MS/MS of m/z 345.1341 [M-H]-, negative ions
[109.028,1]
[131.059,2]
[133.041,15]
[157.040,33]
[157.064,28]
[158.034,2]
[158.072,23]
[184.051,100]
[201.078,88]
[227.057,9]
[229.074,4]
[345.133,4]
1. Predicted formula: C20H18N4O2
2. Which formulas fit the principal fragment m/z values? 229.074 C11H9N4O2-; 227.057 C11H7N4O2-; 201.078 C10H9N4O-; 184.051 C10H6N3O-; 158.072 C9H8N3-
3. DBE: 14
4. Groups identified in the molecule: amide, benzene ring, pyrazole
5. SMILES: NC(=O)c1ccn(-c2ccc(NC(=O)C3CCc4ccccc43)cc2)n1
6. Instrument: Bruker timsTOF Pro 2
7. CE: 40 eV
8. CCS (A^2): 194.3
